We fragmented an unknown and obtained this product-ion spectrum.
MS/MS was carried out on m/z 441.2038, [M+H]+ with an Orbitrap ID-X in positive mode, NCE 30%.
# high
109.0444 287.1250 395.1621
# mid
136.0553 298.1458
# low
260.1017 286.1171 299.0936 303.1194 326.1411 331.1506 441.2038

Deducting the [M+H]+ adduct from the precursor gives 441.2038 - 1.0073 = 440.1965 Da.
Tolerance 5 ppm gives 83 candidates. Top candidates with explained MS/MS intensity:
C16H26FN10O2P +0.8 ppm, 99%
C20H27F3N6S -1.1 ppm, 99%
C21H29FN2O7 +1.5 ppm, 100%
C22H25FN6O3 -1.6 ppm, 100%
Explained-intensity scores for C22H25FN6O3 and C21H29FN2O7 are indistinguishable; the molecular formula is C22H25FN6O3 (-1.6 ppm, RDBE 13).
Interpreting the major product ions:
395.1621 C20H20FN6O2+, loss of ethanol (C2H6O)
303.1194 C13H15N6O3+, loss of C9H11F
287.1250 C13H15N6O2+, loss of C9H11FO
109.0444 C7H6F+, loss of C15H20N6O3; fluorobenzyl
Rough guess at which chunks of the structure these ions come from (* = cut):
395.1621 *CCn1c(=O)c2c(nc(-n3nc(C)cc3C)n2Cc2ccccc2F)n(C)c1=O
303.1194 *OCCn1c(=O)c2c(nc(-n3nc(C)cc3C)n2*)n(C)c1=O
109.0444 *Cc1ccccc1F
With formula C22H25FN6O3, the structure that explains the spectrum is CCOCCn1c(=O)c2c(nc(-n3nc(C)cc3C)n2Cc2ccccc2F)n(C)c1=O.
